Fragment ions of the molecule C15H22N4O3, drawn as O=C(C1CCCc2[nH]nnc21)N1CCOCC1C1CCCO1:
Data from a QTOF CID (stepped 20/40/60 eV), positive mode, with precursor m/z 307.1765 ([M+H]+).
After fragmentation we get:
307.1781	999
158.1184	244
94.0657	178
279.1716	134
184.0979	63
156.1028	56
140.1076	38
